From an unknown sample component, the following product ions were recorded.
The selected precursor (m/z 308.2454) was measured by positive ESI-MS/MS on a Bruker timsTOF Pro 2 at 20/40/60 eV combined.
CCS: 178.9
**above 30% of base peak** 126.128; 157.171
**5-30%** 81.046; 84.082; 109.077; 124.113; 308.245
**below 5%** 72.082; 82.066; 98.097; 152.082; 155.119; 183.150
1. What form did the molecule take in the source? [M+H]+
2. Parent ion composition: C16H30N5O+
3. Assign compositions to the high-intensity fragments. 157.171 C9H21N2+; 126.128 C8H16N+; 124.113 C8H14N+; 109.077 C6H9N2+; 84.082 C5H10N+
4. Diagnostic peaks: 84.082 = tetrahydropyridinium (piperidine type)
5. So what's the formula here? C16H29N5O
6. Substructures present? tertiary amine; urea; piperidine; pyrazole
7. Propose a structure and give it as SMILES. CCCN1CCC(N(C)C(=O)NCc2ccn(CC)n2)CC1
8. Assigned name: 3-[(1-ethyl-1H-pyrazol-3-yl)methyl]-1-methyl-1-(1-propylpiperidin-4-yl)urea
